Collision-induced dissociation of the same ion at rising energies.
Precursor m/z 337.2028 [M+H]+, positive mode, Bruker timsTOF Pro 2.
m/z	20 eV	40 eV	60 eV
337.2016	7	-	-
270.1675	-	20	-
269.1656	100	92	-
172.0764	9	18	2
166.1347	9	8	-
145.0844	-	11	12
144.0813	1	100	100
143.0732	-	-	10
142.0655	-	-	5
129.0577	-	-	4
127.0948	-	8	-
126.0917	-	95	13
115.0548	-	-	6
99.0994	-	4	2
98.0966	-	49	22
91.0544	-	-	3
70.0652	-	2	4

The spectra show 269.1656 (C17H21N2O+) as the strongest signal at low energy, with 144.0813 (C10H10N+) taking its place at high energy.
FRAGMENTS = 269.1656 C17H21N2O+; 172.0764 C11H10NO+; 144.0813 C10H10N+; 126.0917 C7H12NO+; 98.0966 C6H12N+
FORMULA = C20H24N4O
SMILES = Cc1ccc2c(CC(=O)N3CCCCC3Cn3cccn3)c[nH]c2c1
